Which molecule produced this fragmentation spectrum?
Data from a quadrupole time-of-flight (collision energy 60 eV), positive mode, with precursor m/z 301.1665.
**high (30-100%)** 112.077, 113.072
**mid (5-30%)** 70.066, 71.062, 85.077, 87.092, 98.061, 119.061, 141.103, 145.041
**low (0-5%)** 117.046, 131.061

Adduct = [M+H]+
Neutral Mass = 300.1586
Formula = C16H20N4O2
Rdbe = 9
Smiles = CC(=O)N1CCN(C(=O)CCn2cnc3ccccc32)CC1
